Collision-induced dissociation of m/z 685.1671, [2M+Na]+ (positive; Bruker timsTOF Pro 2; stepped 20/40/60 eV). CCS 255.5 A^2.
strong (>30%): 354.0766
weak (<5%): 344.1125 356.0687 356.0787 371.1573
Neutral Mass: 331.0878
Formula: C17H17NO4S
